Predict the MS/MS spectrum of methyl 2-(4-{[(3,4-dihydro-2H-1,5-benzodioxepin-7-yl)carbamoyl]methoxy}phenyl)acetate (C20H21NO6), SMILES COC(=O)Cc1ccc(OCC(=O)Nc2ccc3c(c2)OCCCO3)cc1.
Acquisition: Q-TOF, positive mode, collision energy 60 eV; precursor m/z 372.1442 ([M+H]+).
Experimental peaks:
77.0386 35 C6H5+
80.0495 24 C5H6N+
81.0573 26 C5H7N+
89.0387 61 C7H5+
91.0543 92 C7H7+
92.0496 75 C6H6N+
108.0448 29 C6H6NO+
109.0523 100 C6H7NO+
119.0492 38 C8H7O+
120.0447 66 C7H6NO+
135.0441 73 C8H7O2+
136.0419 27
137.0469 33 C7H7NO2+
148.0398 43 C8H6NO2+
150.0559 40 C8H8NO2+
163.0754 44 C10H11O2+
178.0869 33 C10H12NO2+
206.0813 28 C11H12NO3+
